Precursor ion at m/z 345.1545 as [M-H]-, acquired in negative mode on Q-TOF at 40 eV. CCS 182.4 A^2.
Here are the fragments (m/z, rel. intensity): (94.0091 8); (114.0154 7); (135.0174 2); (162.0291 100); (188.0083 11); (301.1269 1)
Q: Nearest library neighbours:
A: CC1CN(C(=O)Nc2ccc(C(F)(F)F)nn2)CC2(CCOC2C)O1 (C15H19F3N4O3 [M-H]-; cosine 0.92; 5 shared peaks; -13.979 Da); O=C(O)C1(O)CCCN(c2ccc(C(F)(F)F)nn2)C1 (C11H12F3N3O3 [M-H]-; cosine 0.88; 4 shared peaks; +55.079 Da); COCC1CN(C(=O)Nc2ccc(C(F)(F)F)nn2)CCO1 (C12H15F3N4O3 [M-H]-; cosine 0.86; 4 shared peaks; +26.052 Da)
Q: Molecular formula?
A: C15H21F3N4O2
Q: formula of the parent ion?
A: C15H20F3N4O2-
Q: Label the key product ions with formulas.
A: 188.0083 C6HF3N3O-; 162.0291 C5H3F3N3-; 114.0154 C5H2F2N-
Q: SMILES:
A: CC(O)CN(C(=O)Nc1ccc(C(F)(F)F)nn1)C1CCCCC1
Q: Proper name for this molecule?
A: 3-cyclohexyl-3-(2-hydroxypropyl)-1-[6-(trifluoromethyl)pyridazin-3-yl]urea
